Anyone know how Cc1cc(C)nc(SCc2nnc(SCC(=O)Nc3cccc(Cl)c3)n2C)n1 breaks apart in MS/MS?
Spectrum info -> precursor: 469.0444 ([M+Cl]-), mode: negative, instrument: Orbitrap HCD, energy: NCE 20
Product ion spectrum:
139.0327 16.9;
266.0533 8.9 = C10H12N5S2-;
433.0670 100.0 = C18H18ClN6OS2-
